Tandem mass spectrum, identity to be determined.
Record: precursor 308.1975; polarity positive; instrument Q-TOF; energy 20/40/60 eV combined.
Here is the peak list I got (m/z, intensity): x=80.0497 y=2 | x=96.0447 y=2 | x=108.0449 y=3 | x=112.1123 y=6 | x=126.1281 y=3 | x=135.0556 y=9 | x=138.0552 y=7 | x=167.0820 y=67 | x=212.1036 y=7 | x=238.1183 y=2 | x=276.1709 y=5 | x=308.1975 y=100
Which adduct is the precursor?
[M+H]+
Which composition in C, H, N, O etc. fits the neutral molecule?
C16H25N3O3
Substructure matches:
ester; amide; methoxy; piperidine; pyrazole
Molecular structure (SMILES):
C1CCC(C)N(C(=O)Cn2nc(C)c(C(=O)OC)c2C)C1C
